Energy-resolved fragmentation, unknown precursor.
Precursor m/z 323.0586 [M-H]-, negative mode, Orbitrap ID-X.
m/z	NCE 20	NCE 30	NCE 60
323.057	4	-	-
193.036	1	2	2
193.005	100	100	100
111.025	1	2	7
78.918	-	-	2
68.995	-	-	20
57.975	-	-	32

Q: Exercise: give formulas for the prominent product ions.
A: 193.005 C6H4F3N2S-; 68.995 CF3-
Q: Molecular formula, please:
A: C14H11F3N4S
Q: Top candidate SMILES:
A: Cc1cc(C(F)(F)F)nc(SCc2nc3ccccc3[nH]2)n1
